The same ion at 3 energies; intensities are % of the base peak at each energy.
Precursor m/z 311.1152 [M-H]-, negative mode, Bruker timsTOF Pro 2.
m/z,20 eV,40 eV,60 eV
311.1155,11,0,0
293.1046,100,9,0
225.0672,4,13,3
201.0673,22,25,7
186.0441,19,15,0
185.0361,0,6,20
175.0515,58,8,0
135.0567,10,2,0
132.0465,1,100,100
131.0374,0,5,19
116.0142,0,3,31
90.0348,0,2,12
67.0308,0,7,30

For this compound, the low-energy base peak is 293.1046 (C16H13N4O2-) and the high-energy base peak is 132.0465 (C8H6NO-).
Suggest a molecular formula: C16H16N4O3. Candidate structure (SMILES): Cc1nc2ccc(C(=O)NC3CC(O)C3n3cccn3)cc2o1.
